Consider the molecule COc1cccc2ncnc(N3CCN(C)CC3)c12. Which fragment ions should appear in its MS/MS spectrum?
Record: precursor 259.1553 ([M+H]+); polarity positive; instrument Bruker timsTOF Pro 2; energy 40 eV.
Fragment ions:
Product m/z & abundance % \\
146.0489 & 31 \\
159.0800 & 23 \\
161.0717 & 59 \\
172.0515 & 18 \\
174.0692 & 24 \\
186.0674 & 52 \\
187.0749 & 100 \\
202.0984 & 59 \\
Collision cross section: 156.9
